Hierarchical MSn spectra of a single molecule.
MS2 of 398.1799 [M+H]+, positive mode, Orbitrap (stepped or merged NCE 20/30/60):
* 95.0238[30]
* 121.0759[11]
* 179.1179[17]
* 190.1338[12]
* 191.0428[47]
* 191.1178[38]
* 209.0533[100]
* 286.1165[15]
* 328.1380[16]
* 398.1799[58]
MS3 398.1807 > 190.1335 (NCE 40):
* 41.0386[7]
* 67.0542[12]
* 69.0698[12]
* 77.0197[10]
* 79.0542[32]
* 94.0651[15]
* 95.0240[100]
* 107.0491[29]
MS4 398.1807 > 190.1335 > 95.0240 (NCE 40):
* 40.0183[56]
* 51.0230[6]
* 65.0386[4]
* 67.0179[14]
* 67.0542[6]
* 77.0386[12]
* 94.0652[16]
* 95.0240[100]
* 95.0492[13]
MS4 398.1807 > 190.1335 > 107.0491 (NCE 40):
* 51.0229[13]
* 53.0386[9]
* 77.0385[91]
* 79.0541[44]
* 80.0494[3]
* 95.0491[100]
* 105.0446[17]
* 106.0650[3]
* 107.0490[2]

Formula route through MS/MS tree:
C18H23F3N5O2+ -(C7H7F3N2O2)-> C11H16N3+
{"formula": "C18H22F3N5O2", "smiles": "CC(C)c1nnc(C23CCC2CCN3C(=O)c2ccn(CCC(F)(F)F)n2)o1"}
